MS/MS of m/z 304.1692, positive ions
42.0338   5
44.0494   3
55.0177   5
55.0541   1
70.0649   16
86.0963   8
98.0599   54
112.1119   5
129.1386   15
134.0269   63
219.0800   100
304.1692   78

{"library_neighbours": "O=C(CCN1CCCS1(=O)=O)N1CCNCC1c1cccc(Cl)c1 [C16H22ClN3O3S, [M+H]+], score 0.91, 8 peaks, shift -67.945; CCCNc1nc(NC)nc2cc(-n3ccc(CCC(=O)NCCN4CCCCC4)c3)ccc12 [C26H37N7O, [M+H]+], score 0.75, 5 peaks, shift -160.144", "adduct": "[M+H]+", "formula": "C13H25N3O3S", "fragments": "219.0800 C8H15N2O3S+; 134.0269 C4H8NO2S+; 129.1386 C7H17N2+; 98.0599 C5H8NO+; 70.0649 C4H8N+", "smiles": "CC1(C)CN(C)CCN1C(=O)CCN1CCCS1(=O)=O", "instrument": "Orbitrap ID-X", "collision_energy": "stepped or merged NCE 20/30/60"}
